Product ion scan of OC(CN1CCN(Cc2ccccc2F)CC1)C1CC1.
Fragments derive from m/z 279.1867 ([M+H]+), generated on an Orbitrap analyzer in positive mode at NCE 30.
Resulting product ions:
42.0339 3
70.0650 19
82.0650 4
95.0728 3
96.0807 3
97.0759 4
99.0916 2
107.0728 7
109.0447 18
124.1119 29
152.1307 15
164.0869 37
205.1135 2
207.1294 4
261.1761 100
279.1868 46
